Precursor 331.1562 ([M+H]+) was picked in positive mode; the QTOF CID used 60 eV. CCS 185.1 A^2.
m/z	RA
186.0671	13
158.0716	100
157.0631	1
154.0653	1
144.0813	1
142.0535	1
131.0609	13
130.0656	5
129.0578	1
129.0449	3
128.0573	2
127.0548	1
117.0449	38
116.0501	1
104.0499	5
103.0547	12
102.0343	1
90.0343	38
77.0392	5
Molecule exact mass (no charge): 330.1481. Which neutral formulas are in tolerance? C20H18N4O (+2.6 ppm), C10H24F2N6S2 (+5.2 ppm), C15H18F4N4 (+6.6 ppm); 50 CHNOPSFCl formulas within 10 ppm. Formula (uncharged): C20H18N4O. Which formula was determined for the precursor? C20H19N4O+. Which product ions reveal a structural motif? 77.0392 = phenyl. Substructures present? amide, benzene ring. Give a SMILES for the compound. [nH]1c(C)nnc1-c1ccc(C(=O)N2CC3(CC3)c3ccccc32)cc1.
